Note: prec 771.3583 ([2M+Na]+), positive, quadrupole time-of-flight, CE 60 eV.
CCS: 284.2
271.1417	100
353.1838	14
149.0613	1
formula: C20H26N2O5
fragments: 353.1838 C19H26N2NaO3+, 271.1417 C14H20N2NaO2+
smiles: CCOc1ccc(C(=O)N2CCC(NC(=O)C3(C(=O)O)CCC3)CC2)cc1
